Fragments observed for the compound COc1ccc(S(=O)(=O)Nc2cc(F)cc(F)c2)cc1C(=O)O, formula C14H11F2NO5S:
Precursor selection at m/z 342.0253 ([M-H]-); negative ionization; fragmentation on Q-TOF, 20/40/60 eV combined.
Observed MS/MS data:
<productMz>76.0327 87.0122 105.0349 108.0254 121.0298 127.0244 128.0320 139.9941 168.9967 179.0373 190.9860 204.0632 268.0255 298.0358 342.0260</productMz>
<abundance>7 8 3 6 13 19 100 25 5 3 16 5 23 19 9</abundance>
<assignment>"" "" "C7H5O-" "C6H3FN-" "C7H5O2-" "" "C6H4F2N-" "C6H4O2S-" "C7H5O3S-" "" "" "" "" "C13H10F2NO3S-" "C14H10F2NO5S-"</assignment>
CCS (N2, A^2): 172.1
